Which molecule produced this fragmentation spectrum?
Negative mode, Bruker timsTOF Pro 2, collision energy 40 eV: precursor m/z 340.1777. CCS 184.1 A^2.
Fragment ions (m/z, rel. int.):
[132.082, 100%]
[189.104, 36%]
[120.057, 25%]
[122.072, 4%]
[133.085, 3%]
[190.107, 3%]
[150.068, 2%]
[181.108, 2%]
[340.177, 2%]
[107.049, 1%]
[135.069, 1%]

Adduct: [M-H]-
Identify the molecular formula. C18H23N5O2
What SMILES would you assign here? Cc1nc(C2CC2)ccc1C(=O)N(C)CC1OCCC1c1ncn[nH]1
